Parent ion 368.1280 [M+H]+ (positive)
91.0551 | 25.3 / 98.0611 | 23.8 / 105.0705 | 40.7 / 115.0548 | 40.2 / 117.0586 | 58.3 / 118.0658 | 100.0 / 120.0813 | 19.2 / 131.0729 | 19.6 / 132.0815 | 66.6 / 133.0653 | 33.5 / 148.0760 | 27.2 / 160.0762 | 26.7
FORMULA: C16H21N3O5S
FRAGMENTS: 132.0815 C9H10N+; 118.0658 C8H8N+; 117.0586 C8H7N+; 115.0548 C9H7+; 105.0705 C8H9+
SMILES: NC(=O)C1(O)CCN(S(=O)(=O)c2ccc3c(c2)CCCC(=O)N3)CC1
NAME: 4-hydroxy-1-[(2-oxo-2,3,4,5-tetrahydro-1H-1-benzazepin-7-yl)sulfonyl]piperidine-4-carboxamide
INSTRUMENT: Bruker timsTOF Pro 2
COLLISION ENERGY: 60 eV
CCS: 184.6
